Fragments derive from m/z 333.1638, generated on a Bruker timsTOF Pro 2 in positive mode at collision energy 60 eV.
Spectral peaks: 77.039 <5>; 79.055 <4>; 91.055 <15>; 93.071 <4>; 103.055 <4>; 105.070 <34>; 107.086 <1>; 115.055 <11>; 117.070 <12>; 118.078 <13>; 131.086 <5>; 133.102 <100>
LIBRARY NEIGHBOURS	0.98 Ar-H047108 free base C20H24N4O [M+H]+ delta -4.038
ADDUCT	[M+H]+
CANDIDATE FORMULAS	C18H24N2O2S (+2.0 ppm), C23H21FO (-3.4 ppm), C19H25O3P (+7.2 ppm); 52 CHNOPSFCl formulas within 10 ppm
FORMULA	C18H24N2O2S
FRAGMENTS	133.102 C10H13+, 105.070 C8H9+, 91.055 C7H7+
RDBE	8
SMILES	Cc1cc(C)c(CNCCc2ccc(S(N)(=O)=O)cc2)c(C)c1
NAME	4-(2-{[(2,4,6-trimethylphenyl)methyl]amino}ethyl)benzene-1-sulfonamide
